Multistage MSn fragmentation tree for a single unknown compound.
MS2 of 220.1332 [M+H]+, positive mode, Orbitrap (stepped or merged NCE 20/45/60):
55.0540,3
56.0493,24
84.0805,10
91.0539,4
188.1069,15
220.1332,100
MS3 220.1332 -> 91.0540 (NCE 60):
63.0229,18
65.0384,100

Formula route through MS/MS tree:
C13H18NO2+ -(C6H11NO2)-> C7H7+
{"formula": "C13H17NO2", "smiles": "COC(=O)c1cccc(C2CCNCC2)c1"}
